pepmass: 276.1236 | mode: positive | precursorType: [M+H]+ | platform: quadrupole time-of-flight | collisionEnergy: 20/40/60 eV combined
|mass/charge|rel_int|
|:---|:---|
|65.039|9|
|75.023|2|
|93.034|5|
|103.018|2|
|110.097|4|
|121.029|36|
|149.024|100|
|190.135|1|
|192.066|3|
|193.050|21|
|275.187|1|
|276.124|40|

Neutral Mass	275.1158
Precursor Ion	C15H18NO4+
Fragments	193.050 C10H9O4+, 149.024 C8H5O3+, 121.029 C7H5O2+, 110.097 C7H12N+, 93.034 C6H5O+, 65.039 C5H5+
Formula	C15H17NO4
Rdbe	8
Groups	carboxylic acid; amide; benzene ring; morpholine
Smiles	O=C(O)c1cccc(C(=O)N2CCOC3CCCC32)c1
Name	3-{octahydrocyclopenta[b][1,4]oxazine-4-carbonyl}benzoic acid
